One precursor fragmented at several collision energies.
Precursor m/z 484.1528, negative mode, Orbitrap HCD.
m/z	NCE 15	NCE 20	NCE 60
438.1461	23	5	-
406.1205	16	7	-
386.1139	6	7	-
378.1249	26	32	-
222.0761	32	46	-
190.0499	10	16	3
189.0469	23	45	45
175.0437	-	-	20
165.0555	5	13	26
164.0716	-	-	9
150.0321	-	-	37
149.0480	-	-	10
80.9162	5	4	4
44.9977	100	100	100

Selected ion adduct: [M+HCOO]-
What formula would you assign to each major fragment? 438.1461 C23H21FN3O5-, 406.1205 C22H17FN3O4-, 222.0761 C11H12NO4-, 189.0469 C10H6FN2O-, 165.0555 C9H9O3-, 149.0480 C8H7NO2-
Formula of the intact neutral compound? C23H22FN3O5
Structure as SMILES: COc1cc(C(C)=O)ccc1OCC(=O)NCCn1nc(-c2ccc(F)cc2)ccc1=O
